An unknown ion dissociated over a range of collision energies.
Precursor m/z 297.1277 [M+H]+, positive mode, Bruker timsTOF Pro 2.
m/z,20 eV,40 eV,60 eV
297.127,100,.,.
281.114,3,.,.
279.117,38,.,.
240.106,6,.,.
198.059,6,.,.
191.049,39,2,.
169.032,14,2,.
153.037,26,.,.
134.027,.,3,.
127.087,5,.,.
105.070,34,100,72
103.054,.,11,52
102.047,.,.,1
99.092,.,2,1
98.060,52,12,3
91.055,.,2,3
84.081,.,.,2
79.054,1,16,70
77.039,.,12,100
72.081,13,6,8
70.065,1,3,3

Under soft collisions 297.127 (C14H21N2O3S+) leads; under hard collisions 77.039 (C6H5+) leads.
Question: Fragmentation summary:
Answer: 279.117 C14H19N2O2S+, 169.032 C8H9O2S+, 153.037 C8H9OS+, 105.070 C8H9+, 103.054 C8H7+, 98.060 C5H8NO+, 77.039 C6H5+, 72.081 C4H10N+
Question: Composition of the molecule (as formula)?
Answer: C14H20N2O3S
Question: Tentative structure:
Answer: Cc1ccc(C)c(S(=O)(=O)NCC(=O)N2CCCC2)c1
